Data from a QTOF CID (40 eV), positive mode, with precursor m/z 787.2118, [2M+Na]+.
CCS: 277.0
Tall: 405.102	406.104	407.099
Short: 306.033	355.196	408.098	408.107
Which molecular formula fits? C18H23ClN2O3S
What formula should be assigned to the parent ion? C36H46Cl2N4NaO6S2+
